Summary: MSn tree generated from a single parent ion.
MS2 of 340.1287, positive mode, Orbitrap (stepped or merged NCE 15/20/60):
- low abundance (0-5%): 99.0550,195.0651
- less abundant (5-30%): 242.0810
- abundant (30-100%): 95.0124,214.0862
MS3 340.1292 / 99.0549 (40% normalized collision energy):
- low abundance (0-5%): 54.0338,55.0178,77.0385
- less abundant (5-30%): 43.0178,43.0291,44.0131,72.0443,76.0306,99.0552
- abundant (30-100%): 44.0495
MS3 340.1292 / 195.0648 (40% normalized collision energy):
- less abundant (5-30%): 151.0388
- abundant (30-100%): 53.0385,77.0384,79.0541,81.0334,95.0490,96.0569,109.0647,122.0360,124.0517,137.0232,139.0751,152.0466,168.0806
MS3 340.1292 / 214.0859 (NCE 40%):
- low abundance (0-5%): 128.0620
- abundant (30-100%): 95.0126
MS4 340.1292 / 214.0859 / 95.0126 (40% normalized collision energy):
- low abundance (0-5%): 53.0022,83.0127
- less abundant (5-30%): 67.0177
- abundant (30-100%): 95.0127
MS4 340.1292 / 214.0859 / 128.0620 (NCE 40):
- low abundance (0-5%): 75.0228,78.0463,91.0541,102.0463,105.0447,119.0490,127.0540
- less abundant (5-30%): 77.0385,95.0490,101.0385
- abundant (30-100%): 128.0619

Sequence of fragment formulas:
C18H18N3O4+, minus C14H11NO3 gives C4H7N2O+
C18H18N3O4+, minus C5H6N2O2 gives C13H12NO2+, minus C8H9N gives C5H3O2+
How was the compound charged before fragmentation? [M+H]+. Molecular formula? C18H17N3O4. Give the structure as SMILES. Cc1cc(NC(=O)C(Cc2ccccc2)NC(=O)c2ccco2)no1.
